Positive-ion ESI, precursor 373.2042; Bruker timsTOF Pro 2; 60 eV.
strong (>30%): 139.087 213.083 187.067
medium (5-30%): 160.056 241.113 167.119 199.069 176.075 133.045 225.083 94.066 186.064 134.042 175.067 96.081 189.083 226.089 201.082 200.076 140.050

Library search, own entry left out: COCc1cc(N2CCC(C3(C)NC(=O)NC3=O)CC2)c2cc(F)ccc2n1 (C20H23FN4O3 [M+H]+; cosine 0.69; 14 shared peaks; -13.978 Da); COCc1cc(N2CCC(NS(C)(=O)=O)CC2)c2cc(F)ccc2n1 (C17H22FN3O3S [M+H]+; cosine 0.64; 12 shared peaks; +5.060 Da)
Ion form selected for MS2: [M+H]+
Mass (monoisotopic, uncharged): 372.1962
Formula: C20H25FN4O2
Structure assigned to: 1-{1-[6-fluoro-2-(methoxymethyl)quinolin-4-yl]piperidin-4-yl}-1,3-diazinan-2-one
Please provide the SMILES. COCc1cc(N2CCC(N3CCCNC3=O)CC2)c2cc(F)ccc2n1
